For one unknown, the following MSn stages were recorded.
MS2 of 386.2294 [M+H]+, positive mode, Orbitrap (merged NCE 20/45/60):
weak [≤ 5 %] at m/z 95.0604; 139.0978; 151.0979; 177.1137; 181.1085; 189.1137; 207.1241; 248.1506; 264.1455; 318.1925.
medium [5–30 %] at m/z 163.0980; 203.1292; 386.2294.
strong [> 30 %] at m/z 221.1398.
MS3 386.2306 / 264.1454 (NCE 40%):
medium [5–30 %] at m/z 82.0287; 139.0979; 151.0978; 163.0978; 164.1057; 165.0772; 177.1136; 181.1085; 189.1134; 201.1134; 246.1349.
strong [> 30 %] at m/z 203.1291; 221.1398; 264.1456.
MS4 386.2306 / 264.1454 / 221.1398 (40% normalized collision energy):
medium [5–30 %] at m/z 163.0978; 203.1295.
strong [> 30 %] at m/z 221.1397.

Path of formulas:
C19H28N7O2+, minus C7H10N2 gives C12H18N5O2+, minus CHNO gives C11H17N4O+
Neutral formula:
C19H27N7O2
Elucidated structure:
CN(C)c1cc(N2CC(O)CC2CNC(=O)C2CC(n3ccnc3)C2)ncn1
